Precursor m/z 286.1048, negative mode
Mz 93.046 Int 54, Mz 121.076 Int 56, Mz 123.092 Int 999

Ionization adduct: [M-H]-. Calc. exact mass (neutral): 287.1126. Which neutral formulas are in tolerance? C12H21N3OS2 (-1.8 ppm), C9H19F2N3O3S (+1.9 ppm), C20H14FN (+3.7 ppm), C12H18FN3O2S (+5.9 ppm), C10H20F2NO4P (+7.9 ppm); 32 CHNOPSFCl formulas within 10 ppm. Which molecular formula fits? C12H21N3OS2. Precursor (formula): C12H20N3OS2-. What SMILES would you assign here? CC(C)(O)CSc1nnc(NC2CCCCC2)s1. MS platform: Bruker timsTOF Pro 2. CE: 60 eV. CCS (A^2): 174.0.
